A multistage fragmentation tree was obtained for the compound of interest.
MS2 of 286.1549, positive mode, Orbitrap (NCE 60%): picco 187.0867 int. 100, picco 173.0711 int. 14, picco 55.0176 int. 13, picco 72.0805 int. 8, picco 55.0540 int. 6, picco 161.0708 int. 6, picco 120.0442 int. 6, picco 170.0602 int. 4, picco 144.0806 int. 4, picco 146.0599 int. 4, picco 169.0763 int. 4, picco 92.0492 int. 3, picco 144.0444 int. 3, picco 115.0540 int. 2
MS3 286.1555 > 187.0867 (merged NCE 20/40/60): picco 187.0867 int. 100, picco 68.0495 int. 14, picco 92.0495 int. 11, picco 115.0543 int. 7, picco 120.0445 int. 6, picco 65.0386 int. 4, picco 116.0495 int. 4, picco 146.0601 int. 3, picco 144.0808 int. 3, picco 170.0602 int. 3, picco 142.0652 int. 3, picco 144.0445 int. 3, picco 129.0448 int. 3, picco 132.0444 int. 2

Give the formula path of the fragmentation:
C16H20N3O2+ -(C5H9NO)-> C11H11N2O+
1. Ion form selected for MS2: [M+H]+
2. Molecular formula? C16H19N3O2
3. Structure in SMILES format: CC1CC1NC(=O)CCCc1nc2ccccc2c(=O)[nH]1
